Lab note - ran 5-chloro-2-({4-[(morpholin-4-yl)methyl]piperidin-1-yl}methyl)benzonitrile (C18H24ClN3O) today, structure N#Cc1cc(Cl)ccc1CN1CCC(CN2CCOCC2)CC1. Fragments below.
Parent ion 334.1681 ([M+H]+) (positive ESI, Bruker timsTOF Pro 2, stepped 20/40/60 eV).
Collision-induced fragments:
100.0762:3 114.0342:3 122.9999:6 143.0617:3 150.0110:76 154.0774:3 168.1379:2 180.0936:3 208.1247:6 236.1193:7 247.0999:100 334.1689:10
CCS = 177.6
